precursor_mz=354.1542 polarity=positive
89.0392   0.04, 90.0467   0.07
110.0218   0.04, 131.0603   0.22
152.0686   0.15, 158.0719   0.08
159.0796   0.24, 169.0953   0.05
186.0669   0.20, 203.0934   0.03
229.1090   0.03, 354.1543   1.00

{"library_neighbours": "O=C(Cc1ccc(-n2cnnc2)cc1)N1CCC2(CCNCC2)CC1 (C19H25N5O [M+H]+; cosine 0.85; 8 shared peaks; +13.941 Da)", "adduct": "[M+H]+", "candidate_formulas": "C12H24ClN5O5 (+0.9 ppm), C16H18F3N5O (+1.6 ppm), C21H23NO2S (+5.6 ppm), C12H24ClF4N3O2 (-6.8 ppm), C12H23N3O9 (+9.9 ppm); 57 CHNOPSFCl formulas within 10 ppm", "formula": "C16H18F3N5O", "smiles": "O=C(Cc1ccc(-n2cnnc2)cc1)NC1CCN(CC(F)(F)F)C1", "instrument": "Bruker timsTOF Pro 2", "collision_energy": "stepped 20/40/60 eV", "ccs": "184.4"}
